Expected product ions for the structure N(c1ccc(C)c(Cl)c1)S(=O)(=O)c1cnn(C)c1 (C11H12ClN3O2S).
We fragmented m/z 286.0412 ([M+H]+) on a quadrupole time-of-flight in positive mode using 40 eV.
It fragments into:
DOMINANT, over 30%:
82.0526 [C4H6N2+] / 106.0653 [C7H8N+] / 140.0266 [C7H7ClN+] / 141.0344
INTERMEDIATE, 5 to 30%:
77.0386 [C6H5+] / 81.0446 [C4H5N2+]
Collision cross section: 166.1
